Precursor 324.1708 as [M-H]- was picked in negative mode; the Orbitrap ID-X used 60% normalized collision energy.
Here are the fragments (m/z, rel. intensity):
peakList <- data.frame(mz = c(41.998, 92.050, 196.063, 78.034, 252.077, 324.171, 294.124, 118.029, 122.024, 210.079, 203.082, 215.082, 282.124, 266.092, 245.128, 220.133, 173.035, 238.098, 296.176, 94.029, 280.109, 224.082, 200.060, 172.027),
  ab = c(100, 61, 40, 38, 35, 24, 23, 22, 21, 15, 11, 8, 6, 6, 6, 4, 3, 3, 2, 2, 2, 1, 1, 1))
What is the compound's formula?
C19H23N3O2
Proposed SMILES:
CCCN(CCC)C(=O)c1ccc(NC(=O)c2ccncc2)cc1
